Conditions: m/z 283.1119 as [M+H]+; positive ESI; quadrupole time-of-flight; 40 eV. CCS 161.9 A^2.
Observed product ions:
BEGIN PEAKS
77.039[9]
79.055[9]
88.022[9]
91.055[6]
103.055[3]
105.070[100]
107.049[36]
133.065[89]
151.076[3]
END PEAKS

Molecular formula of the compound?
C13H18N2O3S
Structure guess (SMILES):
O=C(NCc1ccccc1OCCO)C1CSCN1
Structure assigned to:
(4S)-N-{[2-(2-hydroxyethoxy)phenyl]methyl}-1,3-thiazolidine-4-carboxamide
